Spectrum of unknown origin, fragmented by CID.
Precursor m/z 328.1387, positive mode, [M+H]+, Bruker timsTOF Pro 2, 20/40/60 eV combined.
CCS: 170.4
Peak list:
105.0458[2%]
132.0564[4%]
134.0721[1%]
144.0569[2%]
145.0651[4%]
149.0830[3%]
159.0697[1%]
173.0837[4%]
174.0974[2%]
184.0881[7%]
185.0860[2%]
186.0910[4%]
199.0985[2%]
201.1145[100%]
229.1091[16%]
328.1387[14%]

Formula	C14H16F3N5O
Smiles	Cc1nnc(N2CCCC2C(=O)NCC(F)(F)F)c(C#N)c1C
Name	1-(4-cyano-5,6-dimethylpyridazin-3-yl)-N-(2,2,2-trifluoroethyl)pyrrolidine-2-carboxamide
